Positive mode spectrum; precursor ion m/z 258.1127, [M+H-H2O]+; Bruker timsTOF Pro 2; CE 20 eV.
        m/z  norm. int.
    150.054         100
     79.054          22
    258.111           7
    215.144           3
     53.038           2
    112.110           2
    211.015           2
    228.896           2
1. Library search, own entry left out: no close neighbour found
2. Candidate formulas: C15H17NO4 (+0.8 ppm), C8H17N7O2S (-1.7 ppm), C10H20F3NO2S (-2.5 ppm), C13H22FNS2 (-6.5 ppm), C9H19F2NO6 (-7.5 ppm); 18 CHNOPSFCl formulas within 10 ppm
3. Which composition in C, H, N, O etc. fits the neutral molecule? C15H17NO4
4. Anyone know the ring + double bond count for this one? 8
5. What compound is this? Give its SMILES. COc1cc(NC(=O)C2CC=CCC2)ccc1C(=O)O
6. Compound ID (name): 4-(cyclohex-3-ene-1-amido)-2-methoxybenzoic acid
